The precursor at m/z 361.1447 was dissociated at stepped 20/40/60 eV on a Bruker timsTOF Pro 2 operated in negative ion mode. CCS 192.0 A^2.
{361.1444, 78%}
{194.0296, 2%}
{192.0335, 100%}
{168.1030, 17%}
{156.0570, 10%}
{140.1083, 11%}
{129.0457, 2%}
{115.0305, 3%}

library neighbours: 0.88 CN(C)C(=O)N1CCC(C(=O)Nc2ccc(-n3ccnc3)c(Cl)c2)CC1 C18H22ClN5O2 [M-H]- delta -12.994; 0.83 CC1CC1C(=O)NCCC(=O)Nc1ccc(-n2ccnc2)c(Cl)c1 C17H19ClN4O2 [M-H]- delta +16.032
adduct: [M-H]-
neutral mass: 362.1510
formula: C18H23ClN4O2
precursor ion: C18H22ClN4O2-
smiles: CC(C)(C)C(=O)NCCCC(=O)Nc1ccc(-n2ccnc2)c(Cl)c1
name: N-[3-chloro-4-(1H-imidazol-1-yl)phenyl]-4-(2,2-dimethylpropanamido)butanamide
